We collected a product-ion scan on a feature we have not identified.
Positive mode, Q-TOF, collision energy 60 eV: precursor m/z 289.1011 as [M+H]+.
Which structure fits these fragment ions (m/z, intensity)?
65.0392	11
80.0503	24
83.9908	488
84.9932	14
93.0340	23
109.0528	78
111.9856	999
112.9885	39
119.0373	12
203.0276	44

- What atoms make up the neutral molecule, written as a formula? C15H16N2O2S
- What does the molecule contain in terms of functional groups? amide; benzene ring; thiazole
- Proposed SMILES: O=C(Nc1ccc(OC2CCCC2)cc1)c1cscn1
